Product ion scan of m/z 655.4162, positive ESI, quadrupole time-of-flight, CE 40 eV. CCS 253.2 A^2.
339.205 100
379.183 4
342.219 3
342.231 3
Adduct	[2M+Na]+
Formula	C19H28N2O2
Fragments	339.205 C19H28N2NaO2+
